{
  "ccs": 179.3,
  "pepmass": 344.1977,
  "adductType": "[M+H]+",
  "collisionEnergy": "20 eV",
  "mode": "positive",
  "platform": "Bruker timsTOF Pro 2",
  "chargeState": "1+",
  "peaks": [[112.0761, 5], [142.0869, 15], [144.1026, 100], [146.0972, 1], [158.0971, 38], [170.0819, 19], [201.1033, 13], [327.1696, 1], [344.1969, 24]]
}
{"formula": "C19H25N3O3", "fragments": "201.1033 C12H13N2O+, 170.0819 C8H12NO3+, 158.0971 C11H12N+, 144.1026 C7H14NO2+, 142.0869 C7H12NO2+, 112.0761 C6H10NO+", "smiles": "COC(=O)C1CCN(C(=O)NCCc2c[nH]c3c(C)cccc23)CC1"}
